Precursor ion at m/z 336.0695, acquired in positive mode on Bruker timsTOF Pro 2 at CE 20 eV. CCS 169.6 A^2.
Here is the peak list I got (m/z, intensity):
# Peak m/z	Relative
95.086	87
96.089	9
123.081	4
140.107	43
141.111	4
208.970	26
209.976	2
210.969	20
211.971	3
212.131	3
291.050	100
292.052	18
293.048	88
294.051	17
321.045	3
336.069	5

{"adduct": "[M+H]+", "formula": "C15H18BrN3O", "smiles": "N#Cc1cc(Br)ccc1NCC1CCC(C(N)=O)CC1", "name": "4-{[(4-bromo-2-cyanophenyl)amino]methyl}cyclohexane-1-carboxamide"}
